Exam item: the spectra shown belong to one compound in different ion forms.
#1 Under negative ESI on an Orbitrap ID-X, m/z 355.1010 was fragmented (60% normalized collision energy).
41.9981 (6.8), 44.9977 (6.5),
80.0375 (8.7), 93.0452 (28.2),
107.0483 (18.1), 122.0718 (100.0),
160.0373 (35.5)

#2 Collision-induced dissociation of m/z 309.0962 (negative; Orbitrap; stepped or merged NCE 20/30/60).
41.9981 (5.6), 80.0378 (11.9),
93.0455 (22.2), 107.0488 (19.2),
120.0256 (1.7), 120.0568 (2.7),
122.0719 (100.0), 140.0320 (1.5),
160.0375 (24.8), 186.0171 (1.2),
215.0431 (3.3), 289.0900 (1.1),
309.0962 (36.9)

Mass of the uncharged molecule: 310.1028 from 355.1010 as [M+HCOO]-; 310.1035 from 309.0962 as [M-H]-.
Formula	C14H13F3N4O
Fragments	from the [M+HCOO]- precursor, 160.0373 C7H5F3N-, 122.0718 C6H8N3-, 107.0483 C5H5N3-, 93.0452 C5H5N2-, 80.0375 C4H4N2-
Smiles	O=C(Nc1ccccc1C(F)(F)F)N1CCc2nc[nH]c2C1
Name	N-[2-(TRIFLUOROMETHYL)PHENYL]-1H,4H,5H,6H,7H-IMIDAZO[4,5-C]PYRIDINE-5-CARBOXAMIDE
